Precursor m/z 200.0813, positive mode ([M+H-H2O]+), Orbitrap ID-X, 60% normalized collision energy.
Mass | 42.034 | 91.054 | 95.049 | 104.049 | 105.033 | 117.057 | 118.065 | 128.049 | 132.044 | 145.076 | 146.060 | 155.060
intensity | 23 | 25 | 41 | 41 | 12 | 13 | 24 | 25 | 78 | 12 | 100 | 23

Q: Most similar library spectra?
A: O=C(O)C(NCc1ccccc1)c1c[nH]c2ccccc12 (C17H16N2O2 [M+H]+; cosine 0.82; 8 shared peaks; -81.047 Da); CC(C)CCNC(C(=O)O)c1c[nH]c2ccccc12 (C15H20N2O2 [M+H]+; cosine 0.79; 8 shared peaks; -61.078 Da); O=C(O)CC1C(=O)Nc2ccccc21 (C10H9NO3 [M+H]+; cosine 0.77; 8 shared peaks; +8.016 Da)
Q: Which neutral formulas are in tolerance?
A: C8H15ClF3N (+0.4 ppm), C6H12ClN7 (+1.5 ppm), C11H11N3O2 (-2.5 ppm), C6H11F4N3O (+3.5 ppm)
Q: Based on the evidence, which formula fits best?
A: C11H11N3O2
Q: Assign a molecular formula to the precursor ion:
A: C11H10N3O+
Q: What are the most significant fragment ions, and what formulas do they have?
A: 155.060 C10H7N2+
Q: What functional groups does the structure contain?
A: carboxylic acid; aniline nitrogen; benzene ring; pyrazole
Q: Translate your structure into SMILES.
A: Cn1cc(Nc2ccccc2)c(C(=O)O)n1
Q: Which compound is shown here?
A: 1-methyl-4-(phenylamino)-1H-pyrazole-3-carboxylic acid
